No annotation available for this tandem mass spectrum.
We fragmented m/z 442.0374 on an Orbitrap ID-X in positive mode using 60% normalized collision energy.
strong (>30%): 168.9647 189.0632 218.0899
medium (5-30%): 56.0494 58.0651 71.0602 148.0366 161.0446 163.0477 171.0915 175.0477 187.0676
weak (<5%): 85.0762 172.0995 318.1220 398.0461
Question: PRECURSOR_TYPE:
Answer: [M+H]+
Question: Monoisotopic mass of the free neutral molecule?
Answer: 441.0300
Question: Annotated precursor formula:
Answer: C18H16BrF3N3O2+
Question: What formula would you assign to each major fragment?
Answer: 218.0899 C9H11F3N3+; 189.0632 C8H8F3N2+; 175.0477 C7H6F3N2+; 168.9647 C7H6Br+; 56.0494 C3H6N+
Question: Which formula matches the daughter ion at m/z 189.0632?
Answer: C8H8F3N2+
Question: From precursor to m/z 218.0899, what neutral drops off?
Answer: C9H5BrO2
Question: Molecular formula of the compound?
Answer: C18H15BrF3N3O2
Question: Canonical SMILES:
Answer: O=C(Cc1ccccc1Br)N1CCN(c2ccnc(C(F)(F)F)c2)C(=O)C1
Question: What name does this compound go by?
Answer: 4-[2-(2-Bromophenyl)acetyl]-1-[2-(trifluoromethyl)pyridin-4-yl]piperazin-2-one
